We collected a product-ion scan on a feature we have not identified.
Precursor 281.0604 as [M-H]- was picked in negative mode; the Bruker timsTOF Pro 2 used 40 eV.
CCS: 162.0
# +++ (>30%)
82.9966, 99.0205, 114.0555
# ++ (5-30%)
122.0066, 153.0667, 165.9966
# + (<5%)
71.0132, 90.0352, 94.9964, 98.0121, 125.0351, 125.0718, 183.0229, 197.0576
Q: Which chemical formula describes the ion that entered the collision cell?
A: C12H13N2O4S-
Q: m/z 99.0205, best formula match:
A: C3H3N2O2-
Q: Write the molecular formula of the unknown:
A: C12H14N2O4S
Q: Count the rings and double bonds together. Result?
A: 7
Q: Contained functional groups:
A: carboxylic acid, amide, thiophene
Q: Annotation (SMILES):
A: O=C(CNC(=O)c1cccs1)NC1CC(C(=O)O)C1
